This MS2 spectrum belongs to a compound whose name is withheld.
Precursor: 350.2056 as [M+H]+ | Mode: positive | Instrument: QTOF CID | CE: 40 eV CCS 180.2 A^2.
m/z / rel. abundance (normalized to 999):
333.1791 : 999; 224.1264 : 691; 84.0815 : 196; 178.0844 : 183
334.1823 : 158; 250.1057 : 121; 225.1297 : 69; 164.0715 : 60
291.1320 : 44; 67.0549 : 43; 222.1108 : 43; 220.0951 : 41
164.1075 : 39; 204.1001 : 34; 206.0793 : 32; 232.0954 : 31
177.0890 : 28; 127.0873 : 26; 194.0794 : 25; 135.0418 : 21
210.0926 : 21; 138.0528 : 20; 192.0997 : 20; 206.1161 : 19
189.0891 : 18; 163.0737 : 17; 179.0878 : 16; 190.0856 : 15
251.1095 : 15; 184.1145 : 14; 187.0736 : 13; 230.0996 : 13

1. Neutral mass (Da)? 349.1977
2. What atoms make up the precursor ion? C16H27F3N3O2+
3. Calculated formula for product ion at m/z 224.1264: C10H17F3NO+
4. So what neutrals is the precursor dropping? H3N (ammonia) to 333.1791
5. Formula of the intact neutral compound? C16H26F3N3O2
6. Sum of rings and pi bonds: 4
7. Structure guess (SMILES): NCC(NC(=O)N1CCC(C(F)(F)F)C2(CCOCC2)C1)C1CC1
